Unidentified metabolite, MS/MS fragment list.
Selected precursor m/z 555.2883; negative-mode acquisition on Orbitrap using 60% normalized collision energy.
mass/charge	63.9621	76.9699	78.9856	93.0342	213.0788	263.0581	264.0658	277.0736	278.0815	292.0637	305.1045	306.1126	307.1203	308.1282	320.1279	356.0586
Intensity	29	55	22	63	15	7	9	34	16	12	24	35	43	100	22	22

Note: [M-H]- assumed; M = 555.2883 + 1.0073 = 556.2956 Da.
Searched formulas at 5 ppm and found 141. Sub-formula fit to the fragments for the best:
C24H41FN8O4S 0.0 ppm, 60%
C31H41FN2O6 +1.3 ppm, 73%
C31H44N2O5S -2.7 ppm, 100%
The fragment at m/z 76.9699 argues against C31H41FN2O6, since only C31H44N2O5S gives a fit, namely CHO2S-.
Best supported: C31H44N2O5S, mass error -2.7 ppm, RDBE 11.
Observed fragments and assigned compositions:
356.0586 C18H14NO5S-, loss of C13H29N
320.1279 C20H18NO3-, loss of C11H25NO2S
308.1282 C19H18NO3-, loss of C12H25NO2S
307.1203 C19H17NO3-, loss of C12H26NO2S
306.1126 C19H16NO3-, loss of C12H27NO2S
305.1045 C19H15NO3-, loss of C12H28NO2S
93.0342 C6H5O-, loss of C25H38N2O4S
76.9699 CHO2S-, loss of C30H42N2O3
63.9621 O2S-, loss of C31H43N2O3
Explained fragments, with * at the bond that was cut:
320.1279 *COc1ccc(C(=O)c2c(CCCC)oc3ccc(N*)cc23)cc1
308.1282 *Nc1ccc2oc(CCCC)c(C(=O)c3ccc(O*)cc3)c2c1
307.1203 *Nc1ccc2oc(CCCC)c(C(=O)c3ccc(O*)cc3)c2c1
306.1126 *Nc1ccc2oc(CCCC)c(C(=O)c3ccc(O*)cc3)c2c1
Annotated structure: Dronedarone (C31H44N2O5S), CCCCc1oc2ccc(NS(C)(=O)=O)cc2c1C(=O)c1ccc(OCCCN(CCCC)CCCC)cc1
Likely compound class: Organic oxygen compounds > Organooxygen compounds > Carbonyl compounds
